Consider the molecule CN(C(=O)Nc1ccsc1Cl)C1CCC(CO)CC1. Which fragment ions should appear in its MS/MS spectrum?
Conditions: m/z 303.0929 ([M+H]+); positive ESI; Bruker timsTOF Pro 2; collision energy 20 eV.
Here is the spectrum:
95.086 : 32 "C7H11+" | 113.096 : 10 "C7H13O+" | 133.983 : 40 "C4H5ClNS+" | 144.138 : 3 "C8H18NO+" | 170.118 : 3 "C9H16NO2+" | 191.004 : 100 "C6H8ClN2OS+" | 303.094 : 23 "C13H20ClN2O2S+"
Ion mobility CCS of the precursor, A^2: 165.7
